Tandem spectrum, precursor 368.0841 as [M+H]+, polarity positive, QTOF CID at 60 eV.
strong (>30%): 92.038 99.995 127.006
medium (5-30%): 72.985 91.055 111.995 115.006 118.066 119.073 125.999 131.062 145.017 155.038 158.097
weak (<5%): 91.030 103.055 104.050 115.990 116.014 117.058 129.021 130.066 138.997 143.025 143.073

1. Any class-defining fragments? 91.055 = benzyl/tropylium
2. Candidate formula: C16H18ClN3O3S
3. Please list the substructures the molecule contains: aniline nitrogen; sulfonamide; benzene ring; pyridine; morpholine; aryl chloride
4. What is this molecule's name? 5-chloro-3-[(2-methyl-5-phenylmorpholin-4-yl)sulfonyl]pyridin-2-amine
5. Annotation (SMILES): c1(S(=O)(=O)N2CC(C)OCC2c2ccccc2)cc(Cl)cnc1N
